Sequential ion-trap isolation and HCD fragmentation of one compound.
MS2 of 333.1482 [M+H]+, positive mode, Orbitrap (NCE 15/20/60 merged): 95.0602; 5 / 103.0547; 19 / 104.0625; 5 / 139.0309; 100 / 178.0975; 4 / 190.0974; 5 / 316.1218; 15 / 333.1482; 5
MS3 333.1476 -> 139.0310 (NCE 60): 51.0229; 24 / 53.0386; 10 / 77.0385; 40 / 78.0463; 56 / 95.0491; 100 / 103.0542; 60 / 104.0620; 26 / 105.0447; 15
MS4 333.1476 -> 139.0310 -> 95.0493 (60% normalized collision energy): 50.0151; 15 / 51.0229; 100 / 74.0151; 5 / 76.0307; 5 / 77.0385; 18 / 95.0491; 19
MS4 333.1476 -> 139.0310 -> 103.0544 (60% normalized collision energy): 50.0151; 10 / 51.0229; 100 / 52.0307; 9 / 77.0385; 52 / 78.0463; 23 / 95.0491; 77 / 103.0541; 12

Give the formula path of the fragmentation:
C17H22ClN4O+ -(C9H14N4O)-> C8H8Cl+ -(ClH)-> C8H7+
formula: C17H21ClN4O
smiles: c1(C2NC(=O)CCC2NCc2ccc(Cl)cc2C)ccnn1C
